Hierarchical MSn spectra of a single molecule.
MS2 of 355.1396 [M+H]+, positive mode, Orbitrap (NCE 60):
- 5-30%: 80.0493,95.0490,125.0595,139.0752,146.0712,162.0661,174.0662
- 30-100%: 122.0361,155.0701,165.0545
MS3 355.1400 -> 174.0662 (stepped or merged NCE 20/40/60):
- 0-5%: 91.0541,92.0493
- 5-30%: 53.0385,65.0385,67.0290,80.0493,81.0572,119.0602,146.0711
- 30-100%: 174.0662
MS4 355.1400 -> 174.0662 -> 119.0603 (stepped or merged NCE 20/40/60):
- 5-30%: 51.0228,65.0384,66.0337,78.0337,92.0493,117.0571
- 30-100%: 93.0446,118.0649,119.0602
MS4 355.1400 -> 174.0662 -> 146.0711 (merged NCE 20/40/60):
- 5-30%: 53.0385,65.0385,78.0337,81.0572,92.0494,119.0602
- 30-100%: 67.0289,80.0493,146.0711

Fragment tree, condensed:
C18H19N4O4+ -(C9H11NO3)-> C9H8N3O+ -(C2HNO)-> C7H7N2+
C18H19N4O4+ -(C9H11NO3)-> C9H8N3O+ -(CO)-> C8H8N3+
FORMULA	C18H18N4O4
SMILES	COc1cc(OC)cc(C(=O)N2CCc3nc4cc[nH]n4c(=O)c3C2)c1
NAME	7-(3,5-dimethoxybenzoyl)-5,6,7,8-tetrahydropyrazolo[1,5-a]pyrido[4,3-d]pyrimidin-9(1H)-one
